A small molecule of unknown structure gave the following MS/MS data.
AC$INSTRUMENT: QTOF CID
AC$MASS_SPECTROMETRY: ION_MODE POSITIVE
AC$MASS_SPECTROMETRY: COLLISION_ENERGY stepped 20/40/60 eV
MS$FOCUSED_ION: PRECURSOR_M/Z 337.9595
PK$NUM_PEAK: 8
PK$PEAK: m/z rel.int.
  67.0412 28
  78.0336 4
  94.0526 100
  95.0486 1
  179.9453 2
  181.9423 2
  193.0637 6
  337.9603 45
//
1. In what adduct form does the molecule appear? [M+H]+
2. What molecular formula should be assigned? C12H8BrN3O2S
3. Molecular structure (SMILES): N#Cc1ccc(S(=O)(=O)Nc2ccccn2)cc1Br
